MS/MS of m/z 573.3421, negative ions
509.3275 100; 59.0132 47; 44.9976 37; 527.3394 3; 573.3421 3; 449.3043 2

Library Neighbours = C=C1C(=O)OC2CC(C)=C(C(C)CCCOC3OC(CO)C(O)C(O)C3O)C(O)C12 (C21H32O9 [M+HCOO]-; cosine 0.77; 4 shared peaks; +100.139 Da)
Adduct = [M+HCOO]-
Neutral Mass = 528.3451
Formula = C32H48O6
Class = Prenol lipids
Smiles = C(C(C)C1=C2CC(O)C3C4(C)CCC(=O)C(C)(C)C4CCC3(C)C2(C)CC1=O)C(OC(C)=O)C1OC1(C)C
Name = Alisol C monoacetate
Main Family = Alismataceae
Instrument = Orbitrap ID-X
Collision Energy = NCE 20%
